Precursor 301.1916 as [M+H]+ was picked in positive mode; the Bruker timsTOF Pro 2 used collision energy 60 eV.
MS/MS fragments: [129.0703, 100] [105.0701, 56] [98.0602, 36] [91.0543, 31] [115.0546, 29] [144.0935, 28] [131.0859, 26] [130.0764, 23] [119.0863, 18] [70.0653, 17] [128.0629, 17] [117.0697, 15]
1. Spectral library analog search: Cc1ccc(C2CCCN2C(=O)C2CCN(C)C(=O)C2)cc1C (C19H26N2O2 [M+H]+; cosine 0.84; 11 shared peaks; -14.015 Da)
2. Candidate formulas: C18H24N2O2 (+1.8 ppm), C8H22F2N8O2 (+3.1 ppm), C11H21FN8O (+7.0 ppm), C15H28N2O2S (-9.4 ppm); 17 CHNOPSFCl formulas within 10 ppm
3. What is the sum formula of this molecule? C18H24N2O2
4. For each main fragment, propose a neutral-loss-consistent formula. 129.0703 C10H9+; 105.0701 C8H9+; 98.0602 C5H8NO+
5. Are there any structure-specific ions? 91.0543 = benzyl/tropylium, 70.0653 = pyrrolinium (proline/pyrrolidine immonium)
6. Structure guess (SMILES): Cc1ccc2c(c1)CN(C(=O)CN1CCCC1=O)C(C)(C)C2
